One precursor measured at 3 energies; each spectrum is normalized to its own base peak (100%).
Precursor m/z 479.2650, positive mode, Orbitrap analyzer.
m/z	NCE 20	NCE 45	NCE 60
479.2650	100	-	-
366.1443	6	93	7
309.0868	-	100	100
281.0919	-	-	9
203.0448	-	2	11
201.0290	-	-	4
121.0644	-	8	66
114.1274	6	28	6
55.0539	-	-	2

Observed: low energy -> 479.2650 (C27H35N4O4+) base peak; high energy -> 309.0868 (C17H13N2O4+) base peak.
What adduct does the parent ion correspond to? [M+H]+
What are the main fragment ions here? 366.1443 C20H20N3O4+, 309.0868 C17H13N2O4+, 203.0448 C10H7N2O3+, 121.0644 C8H9O+, 114.1274 C7H16N+
MolecularFormula: C27H34N4O4
Record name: N-(3-(2-ethylpiperidin-1-yl)propyl)-3-(4-methoxybenzyl)-2,4-dioxo-1,2,3,4-tetrahydroquinazoline-7-carboxamide
Which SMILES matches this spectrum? c1(Cn2c(=O)[nH]c3cc(C(=O)NCCCN4CCCCC4CC)ccc3c2=O)ccc(OC)cc1
